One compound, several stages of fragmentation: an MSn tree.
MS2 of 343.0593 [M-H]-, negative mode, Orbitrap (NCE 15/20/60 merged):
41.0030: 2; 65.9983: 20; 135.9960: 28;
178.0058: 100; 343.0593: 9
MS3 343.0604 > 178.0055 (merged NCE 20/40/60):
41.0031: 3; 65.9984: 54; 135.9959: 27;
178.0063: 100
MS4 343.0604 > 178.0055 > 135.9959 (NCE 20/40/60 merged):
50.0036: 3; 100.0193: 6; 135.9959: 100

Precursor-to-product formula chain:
C16H12ClN4O3- -(C7H7N3O2)-> C9H5ClNO- -(C2H2O)-> C7H3ClN-
Formula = C16H13ClN4O3
Smiles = Cn1nc(C(=O)NCc2cc(-c3ccc(Cl)cc3)on2)ccc1=O
